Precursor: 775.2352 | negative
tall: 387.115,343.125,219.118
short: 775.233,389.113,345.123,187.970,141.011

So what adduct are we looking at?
[2M-H]-
Formula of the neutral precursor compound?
C17H25ClN2O4S
Exercise: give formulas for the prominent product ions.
387.115 C17H24ClN2O4S-, 343.125 C16H24ClN2O2S-
Compound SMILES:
C1CN(C)C(CNS(=O)(=O)c2cc(Cl)cc(C(=O)O)c2C)C(C)(C)C1
Identity:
5-chloro-2-methyl-3-{[(1,3,3-trimethylpiperidin-2-yl)methyl]sulfamoyl}benzoic acid
Which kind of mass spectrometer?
Bruker timsTOF Pro 2
Energy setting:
20/40/60 eV combined
CCS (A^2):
273.4
